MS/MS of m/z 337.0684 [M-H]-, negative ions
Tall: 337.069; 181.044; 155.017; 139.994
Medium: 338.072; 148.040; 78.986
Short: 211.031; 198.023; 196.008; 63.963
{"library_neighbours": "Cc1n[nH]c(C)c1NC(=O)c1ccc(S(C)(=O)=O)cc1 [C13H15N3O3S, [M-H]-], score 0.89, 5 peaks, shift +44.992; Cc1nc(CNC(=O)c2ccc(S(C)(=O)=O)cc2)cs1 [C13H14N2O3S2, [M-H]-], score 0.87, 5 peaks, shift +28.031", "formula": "C15H18N2O3S2", "smiles": "O=S(C)(=O)c1ccc(C(=O)NCCc2csc(CC)n2)cc1", "instrument": "Bruker timsTOF Pro 2", "collision_energy": "20/40/60 eV combined", "ccs": "187.7"}
